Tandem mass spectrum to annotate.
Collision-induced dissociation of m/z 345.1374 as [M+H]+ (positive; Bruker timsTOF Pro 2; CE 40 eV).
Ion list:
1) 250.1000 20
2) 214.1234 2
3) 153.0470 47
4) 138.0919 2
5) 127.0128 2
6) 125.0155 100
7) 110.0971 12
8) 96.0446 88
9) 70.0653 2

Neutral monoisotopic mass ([M+H]+): 345.1374 - 1.0073 = 344.1301 Da
Within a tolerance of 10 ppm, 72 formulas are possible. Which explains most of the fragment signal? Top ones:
C14H18F2N4O4 +1.5 ppm, 100%
C19H21ClN2O2 +2.8 ppm, 99%
C18H21N2O3P +3.3 ppm, 100%
C17H17FN4O3 +4.8 ppm, 100%
Fragments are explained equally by C19H21ClN2O2 and C14H18F2N4O4; identified formula C19H21ClN2O2 (+2.8 ppm, RDBE 10).
Which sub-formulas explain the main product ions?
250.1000 C14H17ClNO+, loss of C5H5NO
153.0470 C9H10Cl+, loss of C10H12N2O2
125.0155 C7H6Cl+, loss of C12H16N2O2; chlorobenzyl
110.0971 C7H12N+, loss of C12H10ClNO2
96.0446 C5H6NO+, loss of C14H16ClNO
Product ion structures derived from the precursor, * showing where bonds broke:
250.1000 *C1CCN(C(=O)C(C)(C)c2ccccc2Cl)C1
153.0470 *C(C)(C)c1ccccc1Cl
96.0446 *Oc1cccnc1
Identified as 2-(2-chlorophenyl)-2-methyl-1-[3-(pyridin-3-yloxy)pyrrolidin-1-yl]propan-1-one (C19H21ClN2O2); SMILES: CC(C)(C(=O)N1CCC(Oc2cccnc2)C1)c1ccccc1Cl
